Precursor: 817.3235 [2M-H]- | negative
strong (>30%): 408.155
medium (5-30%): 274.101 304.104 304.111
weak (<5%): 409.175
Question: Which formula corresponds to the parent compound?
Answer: C22H23N3O5
Question: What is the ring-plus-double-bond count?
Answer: 13
Question: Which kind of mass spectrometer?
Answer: Bruker timsTOF Pro 2
Question: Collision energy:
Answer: 40 eV
Question: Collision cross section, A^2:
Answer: 276.6
